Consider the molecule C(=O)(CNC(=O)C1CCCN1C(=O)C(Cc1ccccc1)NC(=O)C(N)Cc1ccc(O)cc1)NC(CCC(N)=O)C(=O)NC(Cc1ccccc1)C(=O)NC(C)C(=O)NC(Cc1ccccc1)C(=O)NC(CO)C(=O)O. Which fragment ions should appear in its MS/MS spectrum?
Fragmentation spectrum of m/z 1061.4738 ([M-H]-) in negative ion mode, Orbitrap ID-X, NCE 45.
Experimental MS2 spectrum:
strong (>30%): 127.0512 166.0622 170.0936 172.0768 179.0826 217.0980 256.1089 309.1239
